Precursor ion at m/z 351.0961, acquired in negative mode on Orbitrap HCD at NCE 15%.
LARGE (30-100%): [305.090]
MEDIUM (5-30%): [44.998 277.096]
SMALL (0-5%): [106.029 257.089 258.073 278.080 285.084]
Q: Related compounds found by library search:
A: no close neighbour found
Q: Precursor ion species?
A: [M+HCOO]-
Q: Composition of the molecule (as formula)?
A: C16H13F3N2O
Q: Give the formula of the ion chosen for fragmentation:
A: C17H14F3N2O3-
Q: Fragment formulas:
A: 305.090 C16H12F3N2O-; 277.096 C15H12F3N2-; 258.073 C15H10F2NO-; 257.089 C15H11F2N2-; 106.029 C6H4NO-
Q: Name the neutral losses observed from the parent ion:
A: CH2O2 (formic acid from the adduct) to 305.090
Q: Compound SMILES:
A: N#CC1(CC(=O)NCC#Cc2ccc(C(F)(F)F)cc2)CC1
